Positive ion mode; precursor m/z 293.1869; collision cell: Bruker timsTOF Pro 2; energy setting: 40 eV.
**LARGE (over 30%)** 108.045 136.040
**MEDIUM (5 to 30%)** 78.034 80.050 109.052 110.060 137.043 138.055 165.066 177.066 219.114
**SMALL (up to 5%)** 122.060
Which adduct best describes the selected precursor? [M+H]+. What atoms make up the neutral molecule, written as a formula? C16H24N2O3. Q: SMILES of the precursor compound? C1CN(C(=O)c2ccn(C)c(=O)c2)CCC1OCC(C)C.
